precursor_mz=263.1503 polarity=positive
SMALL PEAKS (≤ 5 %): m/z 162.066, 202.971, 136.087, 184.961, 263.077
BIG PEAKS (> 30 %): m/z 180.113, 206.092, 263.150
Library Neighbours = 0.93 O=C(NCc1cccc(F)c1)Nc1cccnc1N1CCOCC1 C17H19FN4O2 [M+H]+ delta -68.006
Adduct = [M+H]+
Formula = C13H18N4O2
Smiles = O=C(Nc1cccnc1N1CCOCC1)NC1CC1
Name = 3-cyclopropyl-1-[2-(morpholin-4-yl)pyridin-3-yl]urea
Instrument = Orbitrap ID-X
Collision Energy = 20% (normalized)
